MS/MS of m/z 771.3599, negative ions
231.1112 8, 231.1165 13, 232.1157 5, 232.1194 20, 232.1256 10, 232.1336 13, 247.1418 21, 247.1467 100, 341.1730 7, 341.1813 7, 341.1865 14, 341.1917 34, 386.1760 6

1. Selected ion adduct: [2M-H]-
2. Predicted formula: C21H26N2O5
3. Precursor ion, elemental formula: C42H51N4O10-
4. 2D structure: C1(C(=O)O)(C(=O)Nc2ccc(OC)c(NC(=O)C3CCCCC3)c2)CC=CC1
5. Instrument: Bruker timsTOF Pro 2
6. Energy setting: 40 eV
7. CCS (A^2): 274.2
